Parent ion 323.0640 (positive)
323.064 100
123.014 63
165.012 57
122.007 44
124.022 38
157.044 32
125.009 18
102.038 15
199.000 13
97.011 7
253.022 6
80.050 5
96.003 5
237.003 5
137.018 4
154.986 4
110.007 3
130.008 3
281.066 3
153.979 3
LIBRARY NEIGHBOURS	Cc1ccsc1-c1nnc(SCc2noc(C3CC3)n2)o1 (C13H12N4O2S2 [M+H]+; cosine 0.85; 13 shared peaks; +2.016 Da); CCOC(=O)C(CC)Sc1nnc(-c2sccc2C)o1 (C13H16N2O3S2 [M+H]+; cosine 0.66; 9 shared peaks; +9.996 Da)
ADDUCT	[M+H]+
FORMULA	C13H14N4O2S2
SMILES	Cc1ccsc1-c1nnc(SCc2noc(C(C)C)n2)o1
NAME	2-(3-methylthiophen-2-yl)-5-({[5-(propan-2-yl)-1,2,4-oxadiazol-3-yl]methyl}sulfanyl)-1,3,4-oxadiazole
INSTRUMENT	Bruker timsTOF Pro 2
COLLISION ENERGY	20/40/60 eV combined
CCS	173.9
